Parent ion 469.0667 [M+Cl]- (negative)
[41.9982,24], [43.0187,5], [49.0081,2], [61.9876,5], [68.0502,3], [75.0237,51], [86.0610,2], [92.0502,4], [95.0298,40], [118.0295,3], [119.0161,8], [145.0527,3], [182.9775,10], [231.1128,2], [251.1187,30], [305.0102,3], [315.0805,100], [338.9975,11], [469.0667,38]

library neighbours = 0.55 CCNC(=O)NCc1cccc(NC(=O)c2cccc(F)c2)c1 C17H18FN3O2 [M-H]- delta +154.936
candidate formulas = C20H19F5O3S (-0.5 ppm), C23H19ClN4OS (+1.1 ppm), C17H23FN2O6S2 (-2.0 ppm), C11H20ClFN6O9 (+2.0 ppm); 147 CHNOPSFCl formulas within 5 ppm
formula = C17H23FN2O6S2
groups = amide, sulfone, tertiary amine, benzene ring, morpholine, aryl fluoride
smiles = O=C(NCCN1CCOCC1)c1cc(S(=O)(=O)C2CCS(=O)(=O)C2)ccc1F
instrument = Orbitrap ID-X, MSn scans merged into one pseudo-MS2
collision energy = NCE 20/30/40/60 merged
